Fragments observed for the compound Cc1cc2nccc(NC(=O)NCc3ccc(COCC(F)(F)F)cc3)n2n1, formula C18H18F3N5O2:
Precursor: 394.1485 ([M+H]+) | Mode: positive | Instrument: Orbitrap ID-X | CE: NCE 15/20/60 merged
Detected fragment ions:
{"peakList": [[149.0820, 1.000, "C7H9N4+"], [134.0585, 0.104, "C6H6N4+"], [122.0710, 0.094], [81.0444, 0.083], [108.0554, 0.082], [175.0616, 0.064, "C8H7N4O+"], [126.0660, 0.028], [109.0632, 0.020]]}
